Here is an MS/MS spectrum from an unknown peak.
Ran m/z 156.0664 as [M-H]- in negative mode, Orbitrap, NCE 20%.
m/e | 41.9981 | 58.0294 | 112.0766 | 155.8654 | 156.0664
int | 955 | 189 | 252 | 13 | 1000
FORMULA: C7H11NO3
SMILES: C(C(=O)O)C1CCCC(=O)N1
